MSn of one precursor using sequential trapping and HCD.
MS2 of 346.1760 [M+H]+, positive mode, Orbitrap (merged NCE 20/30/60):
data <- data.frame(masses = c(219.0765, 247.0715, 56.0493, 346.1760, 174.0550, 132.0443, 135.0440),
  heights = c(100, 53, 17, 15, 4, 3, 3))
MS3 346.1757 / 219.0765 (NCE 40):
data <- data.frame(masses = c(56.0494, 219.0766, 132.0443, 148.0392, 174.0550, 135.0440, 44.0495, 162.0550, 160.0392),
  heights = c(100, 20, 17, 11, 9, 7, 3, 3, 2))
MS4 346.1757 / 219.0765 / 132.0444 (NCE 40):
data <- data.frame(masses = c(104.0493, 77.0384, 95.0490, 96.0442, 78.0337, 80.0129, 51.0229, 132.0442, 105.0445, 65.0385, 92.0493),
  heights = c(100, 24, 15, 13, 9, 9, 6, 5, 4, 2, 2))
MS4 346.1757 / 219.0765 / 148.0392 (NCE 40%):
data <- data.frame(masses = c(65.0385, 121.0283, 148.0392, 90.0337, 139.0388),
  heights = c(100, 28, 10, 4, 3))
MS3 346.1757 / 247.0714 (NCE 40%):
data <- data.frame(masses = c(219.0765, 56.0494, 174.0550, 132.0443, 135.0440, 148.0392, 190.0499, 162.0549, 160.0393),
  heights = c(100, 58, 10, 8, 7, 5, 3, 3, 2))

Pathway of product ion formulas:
C18H24N3O4+, minus C7H13NO gives C11H11N2O3+, minus C3H5NO2 gives C8H6NO+
C18H24N3O4+, minus C7H13NO gives C11H11N2O3+, minus C3H5NO gives C8H6NO2+
C18H24N3O4+, minus C6H13N gives C12H11N2O4+
Q: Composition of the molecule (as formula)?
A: C18H23N3O4
Q: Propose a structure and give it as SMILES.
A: CC1CCN(C(=O)CN2CCN(c3ccc4c(c3)OCO4)C2=O)CC1
